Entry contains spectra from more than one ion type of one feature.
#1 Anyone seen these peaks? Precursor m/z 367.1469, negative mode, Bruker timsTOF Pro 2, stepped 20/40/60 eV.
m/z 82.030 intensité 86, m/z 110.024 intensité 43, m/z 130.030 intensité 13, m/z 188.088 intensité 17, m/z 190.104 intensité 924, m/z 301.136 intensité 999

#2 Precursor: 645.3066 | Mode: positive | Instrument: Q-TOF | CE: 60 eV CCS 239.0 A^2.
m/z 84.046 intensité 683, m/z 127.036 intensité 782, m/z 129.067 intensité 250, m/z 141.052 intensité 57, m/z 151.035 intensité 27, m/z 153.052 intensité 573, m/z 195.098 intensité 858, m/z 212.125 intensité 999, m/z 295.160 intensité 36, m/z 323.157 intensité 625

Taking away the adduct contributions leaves 322.1487 from 367.1469 as [M+HCOO]-, 322.1497 from 645.3066 as [2M+H]+.
1. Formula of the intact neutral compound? C17H20F2N2O2
2. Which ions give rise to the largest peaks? from the [M+HCOO]- precursor, 301.136 C17H18FN2O2-, 190.104 C12H13FN-, 110.024 C5H4NO2-, 82.030 C4H4NO-
3. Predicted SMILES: O=C1CCC(C(=O)NCC2(c3c(F)cccc3F)CCCC2)N1
